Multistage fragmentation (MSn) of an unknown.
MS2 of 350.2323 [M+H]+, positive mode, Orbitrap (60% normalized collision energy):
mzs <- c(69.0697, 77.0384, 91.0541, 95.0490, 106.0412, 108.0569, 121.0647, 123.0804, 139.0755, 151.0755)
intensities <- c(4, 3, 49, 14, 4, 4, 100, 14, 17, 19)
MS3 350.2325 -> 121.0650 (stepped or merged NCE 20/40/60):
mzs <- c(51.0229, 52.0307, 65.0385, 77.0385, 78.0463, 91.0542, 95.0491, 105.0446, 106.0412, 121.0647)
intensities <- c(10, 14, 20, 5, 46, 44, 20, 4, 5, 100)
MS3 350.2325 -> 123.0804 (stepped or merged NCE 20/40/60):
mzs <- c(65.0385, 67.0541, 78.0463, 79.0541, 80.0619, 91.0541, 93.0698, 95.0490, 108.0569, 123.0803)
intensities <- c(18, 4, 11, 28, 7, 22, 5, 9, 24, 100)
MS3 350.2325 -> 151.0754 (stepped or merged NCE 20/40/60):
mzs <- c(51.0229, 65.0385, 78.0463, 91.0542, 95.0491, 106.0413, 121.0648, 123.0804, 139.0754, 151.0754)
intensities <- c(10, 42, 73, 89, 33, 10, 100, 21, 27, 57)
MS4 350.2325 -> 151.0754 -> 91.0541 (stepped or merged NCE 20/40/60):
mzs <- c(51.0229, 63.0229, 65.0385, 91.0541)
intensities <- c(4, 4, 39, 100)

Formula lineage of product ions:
C20H32NO4+ -(C12H23NO3)-> C8H9O+
C20H32NO4+ -(C12H21NO3)-> C8H11O+
C20H32NO4+ -(C11H21NO2)-> C9H11O2+ -(C2H4O2)-> C7H7+
Formula: C20H31NO4
Smiles: COc1ccc(OC)c(CN(CCO)C(=O)CC2CCCCCC2)c1
